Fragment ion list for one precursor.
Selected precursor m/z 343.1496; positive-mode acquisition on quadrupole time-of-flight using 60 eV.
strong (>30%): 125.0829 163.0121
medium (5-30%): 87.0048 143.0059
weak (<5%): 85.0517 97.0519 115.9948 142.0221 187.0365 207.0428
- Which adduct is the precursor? [M+H]+
- Any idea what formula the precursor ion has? C14H18F3N6O+
- Fragmentation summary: 163.0121 C5H2F3N2O+; 143.0059 C5HF2N2O+; 85.0517 C2H5N4+
- Neutral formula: C14H17F3N6O
- In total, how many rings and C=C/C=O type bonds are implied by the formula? 8
- Proposed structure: CC(C)(C)n1ncc(C(=O)Nc2nncn2C2CC2)c1C(F)(F)F
